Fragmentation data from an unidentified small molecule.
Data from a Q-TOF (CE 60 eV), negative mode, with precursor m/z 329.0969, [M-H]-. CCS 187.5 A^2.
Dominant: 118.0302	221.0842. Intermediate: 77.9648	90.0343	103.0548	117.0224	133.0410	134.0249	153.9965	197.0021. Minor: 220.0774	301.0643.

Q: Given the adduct [M-H]-, what is the neutral mass? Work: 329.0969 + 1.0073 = 330.1042 Da.
Formula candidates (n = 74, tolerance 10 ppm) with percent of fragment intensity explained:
C17H18N2O3S +1.1 ppm, 100%
C14H19FN2O4S -2.4 ppm, 100%
C11H19N6O2PS +4.2 ppm, 100%
Tie-break: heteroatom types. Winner C17H18N2O3S (+1.1 ppm, RDBE 10); runner-up C14H19FN2O4S needs more element kinds.
Peak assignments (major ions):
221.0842 C15H11NO-, loss of C2H6NO2S
220.0774 C15H10NO-, loss of C2H7NO2S
197.0021 C7H5N2O3S-, loss of C10H12
153.9965 C6H4NO2S-, loss of C11H13NO
118.0302 C7H4NO-, loss of C10H13NO2S
117.0224 C7H3NO-, loss of C10H14NO2S
103.0548 C8H7-, loss of C9H10N2O3S
90.0343 C6H4N-, loss of C11H13NO3S
77.9648 NO2S-, loss of C17H17NO
Fragment-to-structure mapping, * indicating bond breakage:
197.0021 *C(=O)Nc1ccc(S(N)(=O)=O)cc1
153.9965 *c1ccc(S(N)(=O)=O)cc1
90.0343 *Nc1ccc(*)cc1
77.9648 *S(N)(=O)=O
Structure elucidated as NS(=O)(=O)c1ccc(NC(=O)c2ccc(C3CCC3)cc2)cc1; its formula is C17H18N2O3S.
